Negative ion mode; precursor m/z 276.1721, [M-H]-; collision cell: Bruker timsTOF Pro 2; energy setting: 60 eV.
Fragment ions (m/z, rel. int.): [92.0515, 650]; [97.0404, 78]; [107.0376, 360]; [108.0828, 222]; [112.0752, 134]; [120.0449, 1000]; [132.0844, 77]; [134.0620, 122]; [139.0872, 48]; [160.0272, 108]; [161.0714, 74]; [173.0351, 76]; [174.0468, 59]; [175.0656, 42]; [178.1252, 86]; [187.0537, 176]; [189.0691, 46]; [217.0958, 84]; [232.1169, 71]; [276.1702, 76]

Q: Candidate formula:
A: C15H23N3O2
Q: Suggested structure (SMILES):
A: CCCc1[nH]ccc1C(=O)N1CCNC(=O)C1C(C)C
